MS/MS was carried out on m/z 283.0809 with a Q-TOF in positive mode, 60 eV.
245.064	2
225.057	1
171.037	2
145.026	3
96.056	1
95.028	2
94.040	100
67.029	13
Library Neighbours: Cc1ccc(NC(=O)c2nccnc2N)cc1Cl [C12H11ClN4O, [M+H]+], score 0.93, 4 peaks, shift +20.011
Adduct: [M+H]+
Neutral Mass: 282.0728
Formula: C12H9F3N4O
Fragments: 145.026 C7H4F3+, 94.040 C4H4N3+
Name: 3-amino-N-[3-(trifluoromethyl)phenyl]pyrazine-2-carboxamide
Smiles: Nc1nccnc1C(=O)Nc1cccc(C(F)(F)F)c1
